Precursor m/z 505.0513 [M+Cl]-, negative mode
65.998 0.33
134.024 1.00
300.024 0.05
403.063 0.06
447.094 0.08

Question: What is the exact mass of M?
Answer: 470.0814
Question: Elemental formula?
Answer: C20H12F6N4O3
Question: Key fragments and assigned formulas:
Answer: 403.063 C16H9F6N4O2-, 134.024 C7H4NO2-, 65.998 C3NO-
Question: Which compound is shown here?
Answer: Ceapin-A7
Question: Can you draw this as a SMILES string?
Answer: O=C(Nc1cnn(Cc2ccc(C(F)(F)F)cc2C(F)(F)F)c1)c1cc(-c2ccco2)on1
Question: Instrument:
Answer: Orbitrap ID-X
Question: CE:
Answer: stepped or merged NCE 15/20/60
